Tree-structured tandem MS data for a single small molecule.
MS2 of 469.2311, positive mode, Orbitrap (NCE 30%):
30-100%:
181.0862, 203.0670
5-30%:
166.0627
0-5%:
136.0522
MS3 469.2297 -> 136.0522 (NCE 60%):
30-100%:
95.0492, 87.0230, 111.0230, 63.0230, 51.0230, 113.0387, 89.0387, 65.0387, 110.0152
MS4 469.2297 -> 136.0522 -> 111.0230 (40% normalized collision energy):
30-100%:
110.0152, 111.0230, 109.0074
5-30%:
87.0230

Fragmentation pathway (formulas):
C27H31F2N2O3+ -(C19H23F2N2O)-> C8H8O2+
- Selected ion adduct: [M+H]+
- What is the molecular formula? C27H30F2N2O3
- Any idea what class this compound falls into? Diphenylmethanes
- Title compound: lomerizine
- Canonical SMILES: COc1ccc(CN2CCN(C(c3ccc(F)cc3)c3ccc(F)cc3)CC2)c(OC)c1OC
